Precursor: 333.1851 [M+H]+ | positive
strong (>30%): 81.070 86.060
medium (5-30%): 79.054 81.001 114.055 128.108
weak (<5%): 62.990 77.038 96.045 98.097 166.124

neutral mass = 332.1770
candidate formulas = C10H23F3N6O3 (-1.7 ppm), C15H28N2O4S (+2.5 ppm), C8H20F4N10 (-9.1 ppm), C15H25FN2O5 (+9.3 ppm), C13H27F3N2O2S (+9.9 ppm); 35 CHNOPSFCl formulas within 10 ppm
formula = C15H28N2O4S
groups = amide, sulfone
smiles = CC(C)NC(=O)CCCC(=O)NC1CCCC(S(C)(=O)=O)C1
instrument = Bruker timsTOF Pro 2
collision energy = 60 eV
ccs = 179.0
